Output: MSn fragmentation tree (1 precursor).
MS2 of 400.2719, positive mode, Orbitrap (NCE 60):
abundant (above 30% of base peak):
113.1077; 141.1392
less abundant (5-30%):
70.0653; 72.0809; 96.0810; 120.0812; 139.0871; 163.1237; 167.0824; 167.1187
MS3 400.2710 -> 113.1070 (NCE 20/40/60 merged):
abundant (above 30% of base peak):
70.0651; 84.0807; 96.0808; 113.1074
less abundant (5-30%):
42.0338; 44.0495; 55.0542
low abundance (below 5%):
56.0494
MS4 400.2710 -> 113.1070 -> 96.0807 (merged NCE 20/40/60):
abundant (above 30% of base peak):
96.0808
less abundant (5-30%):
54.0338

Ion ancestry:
C22H34N5O2+ -(C16H21N3O2)-> C6H13N2+ -(H3N)-> C6H10N+
Q: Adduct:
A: [M+H]+
Q: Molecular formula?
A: C22H33N5O2
Q: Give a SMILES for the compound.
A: O=C(CCNC(=O)N1CCC(N2CCCC2)C1)N1CCN(c2ccccc2)CC1
